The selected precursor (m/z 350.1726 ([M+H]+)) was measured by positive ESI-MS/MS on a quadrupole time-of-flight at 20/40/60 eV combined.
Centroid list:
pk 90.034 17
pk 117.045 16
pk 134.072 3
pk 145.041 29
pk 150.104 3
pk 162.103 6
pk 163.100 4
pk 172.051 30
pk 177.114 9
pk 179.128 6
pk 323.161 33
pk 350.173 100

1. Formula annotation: C18H19N7O
2. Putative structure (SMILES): CCNc1cc2c(nn1)CCN(C(=O)c1ccc(-n3cnnc3)cc1)C2
